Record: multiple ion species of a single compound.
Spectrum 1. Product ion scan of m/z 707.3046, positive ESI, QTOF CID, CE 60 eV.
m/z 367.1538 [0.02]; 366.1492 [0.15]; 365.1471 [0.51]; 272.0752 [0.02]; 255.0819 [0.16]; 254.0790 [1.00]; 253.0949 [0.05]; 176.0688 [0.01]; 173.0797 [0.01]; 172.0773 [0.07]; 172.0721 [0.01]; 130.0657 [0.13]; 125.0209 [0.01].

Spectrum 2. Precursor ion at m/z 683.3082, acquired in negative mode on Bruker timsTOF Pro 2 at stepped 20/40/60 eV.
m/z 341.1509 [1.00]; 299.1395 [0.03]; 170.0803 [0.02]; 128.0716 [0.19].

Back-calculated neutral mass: 342.1577 from 707.3046 as [2M+Na]+; 342.1577 from 683.3082 as [2M-H]-.
1. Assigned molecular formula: C19H22N2O4
2. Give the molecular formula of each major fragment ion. from the [2M-H]- precursor, 341.1509 C19H21N2O4-, 299.1395 C17H19N2O3-, 128.0716 C6H10NO2-
3. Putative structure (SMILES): O=C(CC1c2ccccc2C=CN1C(C)=O)NC1(C(=O)O)CCCC1
4. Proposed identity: 1-[2-(2-acetyl-1,2-dihydroisoquinolin-1-yl)acetamido]cyclopentane-1-carboxylic acid
